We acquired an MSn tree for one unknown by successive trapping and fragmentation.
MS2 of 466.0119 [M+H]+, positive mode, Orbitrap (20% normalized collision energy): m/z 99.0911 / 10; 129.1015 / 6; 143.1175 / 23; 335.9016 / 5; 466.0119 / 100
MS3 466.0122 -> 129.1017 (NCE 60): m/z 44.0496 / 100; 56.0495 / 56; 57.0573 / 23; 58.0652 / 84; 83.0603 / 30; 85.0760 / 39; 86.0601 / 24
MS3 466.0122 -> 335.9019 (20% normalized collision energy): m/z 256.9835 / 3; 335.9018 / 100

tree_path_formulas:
C19H22Br2N3O+ -(C13H9Br2N)-> C6H13N2O+
C19H22Br2N3O+ -(C6H14N2O)-> C13H8Br2N+
formula: C19H21Br2N3O
smiles: OC(CN1CCNCC1)Cn1c2ccc(Br)cc2c2cc(Br)ccc21
